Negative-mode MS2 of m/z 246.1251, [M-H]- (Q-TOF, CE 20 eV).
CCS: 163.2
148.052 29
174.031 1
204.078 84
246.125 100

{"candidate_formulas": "C13H17N3O2 (+1.2 ppm), C10H18FN3O3 (-3.4 ppm), C8H17F4N3O (+6.5 ppm); 6 CHNOPSFCl formulas within 10 ppm", "formula": "C13H17N3O2", "fragments": "204.078 C10H10N3O2-; 148.052 C7H6N3O-", "neutral_losses": "C3H6 (propene) to 204.078", "smiles": "CCC(=O)Nc1cc(-c2ccco2)nn1C(C)C"}
